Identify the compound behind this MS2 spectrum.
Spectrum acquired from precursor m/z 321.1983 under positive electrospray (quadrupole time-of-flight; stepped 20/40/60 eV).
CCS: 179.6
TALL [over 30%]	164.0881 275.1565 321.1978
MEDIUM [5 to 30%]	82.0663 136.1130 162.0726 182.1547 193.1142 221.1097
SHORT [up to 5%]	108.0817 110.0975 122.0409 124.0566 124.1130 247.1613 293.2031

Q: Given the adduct [M+H]+, what is the neutral mass? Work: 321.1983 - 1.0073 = 320.1910 Da.
Taking C18H25FN2O2 from the 21 candidates at 10 ppm (+3.2 ppm error, RDBE 7).
Fragments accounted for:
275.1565 C16H20FN2O+, loss of ethanol (C2H6O)
221.1097 C12H14FN2O+, loss of C6H12O
193.1142 C11H14FN2+, loss of C7H12O2
182.1547 C11H20NO+, loss of C7H6FNO
164.0881 C10H11FN+, loss of C8H15NO2
162.0726 C10H9FN+, loss of C8H17NO2
82.0663 C5H8N+, loss of C13H18FNO2
These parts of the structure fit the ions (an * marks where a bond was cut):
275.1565 *C1CCN(C2CCCN(c3cccc(F)c3)C2=O)CC1
182.1547 *CCCC(*)N1CCC(OCC)CC1
82.0663 *C1CCN(*)CC1
What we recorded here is 4-ethoxy-1'-(3-fluorophenyl)-[1,3'-bipiperidin]-2'-one, with formula C18H25FN2O2 and SMILES CCOC1CCN(C2CCCN(c3cccc(F)c3)C2=O)CC1.
